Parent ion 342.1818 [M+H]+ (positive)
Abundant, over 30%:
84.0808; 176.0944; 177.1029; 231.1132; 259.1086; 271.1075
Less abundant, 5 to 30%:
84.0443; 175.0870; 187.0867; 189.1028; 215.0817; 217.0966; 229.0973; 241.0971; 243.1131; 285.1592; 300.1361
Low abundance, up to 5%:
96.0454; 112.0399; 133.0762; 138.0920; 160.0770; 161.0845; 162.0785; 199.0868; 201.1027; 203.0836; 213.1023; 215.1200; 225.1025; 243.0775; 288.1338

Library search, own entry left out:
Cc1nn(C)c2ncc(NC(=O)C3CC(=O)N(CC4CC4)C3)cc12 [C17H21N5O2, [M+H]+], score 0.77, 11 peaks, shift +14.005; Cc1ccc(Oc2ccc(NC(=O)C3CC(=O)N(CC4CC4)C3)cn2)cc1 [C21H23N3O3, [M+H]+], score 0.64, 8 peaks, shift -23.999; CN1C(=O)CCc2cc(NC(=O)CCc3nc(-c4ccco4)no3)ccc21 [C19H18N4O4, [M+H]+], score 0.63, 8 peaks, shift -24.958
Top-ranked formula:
C19H23N3O3
Loss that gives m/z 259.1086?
C5H9N
Annotated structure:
CN1C(=O)CCc2cc(NC(=O)C3CC(=O)N(CC4CC4)C3)ccc21
MS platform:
Bruker timsTOF Pro 2
Energy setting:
40 eV
Collision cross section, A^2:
193.9
